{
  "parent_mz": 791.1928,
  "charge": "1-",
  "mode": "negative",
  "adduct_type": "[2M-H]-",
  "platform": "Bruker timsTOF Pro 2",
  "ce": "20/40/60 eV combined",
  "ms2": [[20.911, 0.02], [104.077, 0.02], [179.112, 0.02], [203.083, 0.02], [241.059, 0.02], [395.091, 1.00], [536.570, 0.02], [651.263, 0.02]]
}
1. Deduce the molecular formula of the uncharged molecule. C20H17ClN4O3
2. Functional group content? amide, benzene ring, pyridine, aryl chloride
3. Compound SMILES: CCOc1ncc(C(=O)Nc2cccc(C(=O)Nc3ccccn3)c2)cc1Cl
